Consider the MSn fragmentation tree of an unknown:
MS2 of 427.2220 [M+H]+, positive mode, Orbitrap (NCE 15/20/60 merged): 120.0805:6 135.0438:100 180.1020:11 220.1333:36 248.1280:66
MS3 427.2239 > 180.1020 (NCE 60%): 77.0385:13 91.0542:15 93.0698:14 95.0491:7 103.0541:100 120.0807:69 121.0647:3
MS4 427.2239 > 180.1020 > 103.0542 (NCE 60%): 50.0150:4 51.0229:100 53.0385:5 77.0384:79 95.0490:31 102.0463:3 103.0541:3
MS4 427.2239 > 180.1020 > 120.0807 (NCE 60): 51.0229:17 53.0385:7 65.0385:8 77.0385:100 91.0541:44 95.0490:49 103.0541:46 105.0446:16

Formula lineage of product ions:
C24H31N2O5+ -(C14H17NO3)-> C10H14NO2+ -(C2H7NO2)-> C8H7+
C24H31N2O5+ -(C14H17NO3)-> C10H14NO2+ -(C2H4O2)-> C8H10N+
Question: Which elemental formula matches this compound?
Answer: C24H30N2O5
Question: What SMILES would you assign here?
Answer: C(=O)(OC)C(Cc1ccccc1)NC(=O)C(CC(C)C)NC(=O)c1ccc(OC)cc1
